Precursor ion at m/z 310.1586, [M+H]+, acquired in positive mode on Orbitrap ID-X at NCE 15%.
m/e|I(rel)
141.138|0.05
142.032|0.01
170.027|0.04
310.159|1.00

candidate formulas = C15H23N3O2S (+0.7 ppm), C23H19N (-1.4 ppm), C10H24ClN7S (+3.5 ppm); 13 CHNOPSFCl formulas within 5 ppm
formula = C15H23N3O2S
name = 3-(2-{[1,3'-bipyrrolidin]-1'-yl}-2-oxoethyl)-4,5-dimethyl-2,3-dihydro-1,3-thiazol-2-one
smiles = Cc1sc(=O)n(CC(=O)N2CCC(N3CCCC3)C2)c1C
